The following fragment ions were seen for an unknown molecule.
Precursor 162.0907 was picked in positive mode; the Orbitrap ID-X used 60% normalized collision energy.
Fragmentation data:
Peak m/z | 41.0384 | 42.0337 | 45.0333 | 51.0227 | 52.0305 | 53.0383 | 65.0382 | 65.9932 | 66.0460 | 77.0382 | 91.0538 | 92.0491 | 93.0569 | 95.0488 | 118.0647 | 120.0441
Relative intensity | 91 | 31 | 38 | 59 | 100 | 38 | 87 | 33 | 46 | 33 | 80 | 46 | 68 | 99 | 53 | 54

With [M+H-H2O]+ as the ion type, we get M = 162.0907 + 17.0033 = 179.0940.
Exam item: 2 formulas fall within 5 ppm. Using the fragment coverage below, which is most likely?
C10H13NO2 -3.6 ppm, 97%
Given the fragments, C10H13NO2 is the most plausible formula (-3.6 ppm; RDBE 5).
Main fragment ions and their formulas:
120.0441 C7H6NO+, loss of C3H6
118.0647 C8H8N+, loss of C2H4O
93.0569 C6H7N+, loss of C4H5O
92.0491 C6H6N+, loss of C4H6O
91.0538 C7H7+, loss of C3H5NO
77.0382 C6H5+, loss of C4H7NO
41.0384 C3H5+, loss of C7H7NO
Matched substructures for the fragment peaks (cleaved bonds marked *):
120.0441 *C(=O)c1cc(C)n(*)c1C
93.0569 *c1cc(C)n(*)c1C
92.0491 *c1cc(C)n(*)c1C
Answer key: 1-cyclopropyl-2,5-dimethyl-1H-pyrrole-3-carboxylic acid (C10H13NO2); SMILES Cc1cc(C(=O)O)c(C)n1C1CC1
